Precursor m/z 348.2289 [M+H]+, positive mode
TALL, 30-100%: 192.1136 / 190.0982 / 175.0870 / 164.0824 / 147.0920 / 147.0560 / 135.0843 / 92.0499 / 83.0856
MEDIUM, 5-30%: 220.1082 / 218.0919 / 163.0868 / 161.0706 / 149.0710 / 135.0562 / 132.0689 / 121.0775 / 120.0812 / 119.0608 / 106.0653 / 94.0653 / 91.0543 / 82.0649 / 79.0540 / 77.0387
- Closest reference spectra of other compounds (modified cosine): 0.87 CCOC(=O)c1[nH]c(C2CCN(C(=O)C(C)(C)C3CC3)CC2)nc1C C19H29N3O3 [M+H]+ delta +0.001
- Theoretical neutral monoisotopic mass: 347.2209
- Assigned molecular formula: C19H29N3O3
- Annotated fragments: 175.0870 C10H11N2O+; 147.0920 C9H11N2+; 83.0856 C6H11+
- Molecular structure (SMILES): C=C(C)C(C)(C)C(=O)N1CCC(c2nc(C)c(C(=O)OCC)[nH]2)CC1
- MS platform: Bruker timsTOF Pro 2
- Which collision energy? 60 eV
- Collision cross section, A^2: 185.9
